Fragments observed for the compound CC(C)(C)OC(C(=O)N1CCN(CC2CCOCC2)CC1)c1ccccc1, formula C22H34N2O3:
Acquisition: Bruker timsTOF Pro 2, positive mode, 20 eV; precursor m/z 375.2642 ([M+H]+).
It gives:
182.142 35
183.149 28
273.197 99
301.191 322
319.202 999
375.265 50
Collision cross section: 197.0
